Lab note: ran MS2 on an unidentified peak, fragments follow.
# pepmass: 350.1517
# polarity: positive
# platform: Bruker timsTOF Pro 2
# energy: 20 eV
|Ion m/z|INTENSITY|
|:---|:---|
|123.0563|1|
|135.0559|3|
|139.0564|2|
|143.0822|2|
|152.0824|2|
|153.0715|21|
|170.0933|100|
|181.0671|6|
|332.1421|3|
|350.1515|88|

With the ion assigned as [M+H]+, the free molecule has mass 350.1517 - 1.0073 = 349.1444.
Of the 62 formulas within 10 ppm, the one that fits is C17H20FN3O4 (+1.8 ppm, RDBE 9).
Fragments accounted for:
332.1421 C17H19FN3O3+, loss of water (H2O)
181.0671 C10H10FO2+, loss of C7H11N3O2
153.0715 C9H10FO+, loss of C8H11N3O3
Which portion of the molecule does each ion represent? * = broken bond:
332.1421 *CC(NC(=O)CCc1cccc(OC)c1F)C(C*)Oc1cn[nH]c1
181.0671 *C(=O)CCc1cccc(OC)c1F
153.0715 *CCc1cccc(OC)c1F
The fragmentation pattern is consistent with COc1cccc(CCC(=O)NC2COCC2Oc2cn[nH]c2)c1F, formula C17H20FN3O4.
